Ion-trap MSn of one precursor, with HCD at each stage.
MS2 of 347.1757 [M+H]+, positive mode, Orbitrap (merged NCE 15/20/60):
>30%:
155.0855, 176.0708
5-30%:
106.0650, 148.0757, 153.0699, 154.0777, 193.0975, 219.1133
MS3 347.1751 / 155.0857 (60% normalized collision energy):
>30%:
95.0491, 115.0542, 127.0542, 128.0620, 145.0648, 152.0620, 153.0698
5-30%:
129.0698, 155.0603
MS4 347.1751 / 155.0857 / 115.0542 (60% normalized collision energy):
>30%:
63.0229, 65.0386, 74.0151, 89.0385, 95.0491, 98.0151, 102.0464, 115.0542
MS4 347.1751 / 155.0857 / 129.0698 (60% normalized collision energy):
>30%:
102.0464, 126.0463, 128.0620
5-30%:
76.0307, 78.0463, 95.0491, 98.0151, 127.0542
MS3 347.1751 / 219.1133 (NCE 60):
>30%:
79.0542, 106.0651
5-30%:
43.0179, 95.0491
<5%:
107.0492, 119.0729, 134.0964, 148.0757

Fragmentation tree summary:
C22H23N2O2+, minus C10H12N2O2 gives C12H11+, minus C3H4 gives C9H7+
C22H23N2O2+, minus C10H12N2O2 gives C12H11+, minus C2H2 gives C10H9+
C22H23N2O2+, minus C10H8 gives C12H15N2O2+
Formula: C22H22N2O2
Smiles: CC(=O)Nc1ccc(C)c(C(=O)NC(C)c2cccc3ccccc23)c1
Name: PLpro inhibitor
